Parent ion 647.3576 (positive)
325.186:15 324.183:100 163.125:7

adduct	[2M+H]+
formula	C18H21N5O
fragments	324.183 C18H22N5O+
smiles	C1CC(Cc2nccn2C)CCN1c1nc2ccccc2c(=O)[nH]1
name	2-{4-[(1-methyl-1H-imidazol-2-yl)methyl]piperidin-1-yl}-3,4-dihydroquinazolin-4-one
instrument	Bruker timsTOF Pro 2
collision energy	stepped 20/40/60 eV
ccs	239.1
